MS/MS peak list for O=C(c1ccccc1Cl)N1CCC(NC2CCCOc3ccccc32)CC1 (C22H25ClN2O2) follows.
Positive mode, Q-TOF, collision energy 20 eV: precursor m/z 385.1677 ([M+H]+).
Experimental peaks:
(138.9952 3) [C7H4ClO+]
(147.0809 63) [C10H11O+]
(222.0688 13) [C12H13ClNO+]
(239.0952 100) [C12H16ClN2O+]
(385.1688 4) [C22H26ClN2O2+]
CCS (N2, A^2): 184.8
